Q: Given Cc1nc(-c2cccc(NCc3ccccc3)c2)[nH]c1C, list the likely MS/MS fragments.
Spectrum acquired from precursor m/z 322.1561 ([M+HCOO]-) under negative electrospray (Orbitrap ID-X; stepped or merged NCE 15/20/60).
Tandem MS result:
BIG PEAKS (over 30%)	44.9978 185.0960 276.1505 [C18H18N3-]
MID-SIZE PEAKS (5 to 30%)	158.0851 [C10H10N2-]
